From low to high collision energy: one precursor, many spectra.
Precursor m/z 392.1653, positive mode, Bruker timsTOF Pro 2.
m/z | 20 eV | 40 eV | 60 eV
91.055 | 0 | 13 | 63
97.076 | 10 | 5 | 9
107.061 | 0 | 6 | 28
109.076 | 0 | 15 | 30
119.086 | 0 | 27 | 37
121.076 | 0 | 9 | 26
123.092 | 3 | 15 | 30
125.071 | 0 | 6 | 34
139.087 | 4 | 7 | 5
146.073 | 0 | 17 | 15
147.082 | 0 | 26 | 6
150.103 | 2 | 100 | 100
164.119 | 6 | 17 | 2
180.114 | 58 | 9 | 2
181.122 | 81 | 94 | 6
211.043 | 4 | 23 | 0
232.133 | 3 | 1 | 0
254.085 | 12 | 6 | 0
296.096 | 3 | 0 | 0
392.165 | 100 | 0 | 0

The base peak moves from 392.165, C19H26N3O4S+, at the lowest energy to 150.103, C8H12N3+, at the highest.
Adduct	[M+H]+
Formula	C19H25N3O4S
Smiles	CCn1cc(C2CN(S(=O)(=O)c3cccc4c3OC(C)(C)C4)CCO2)cn1
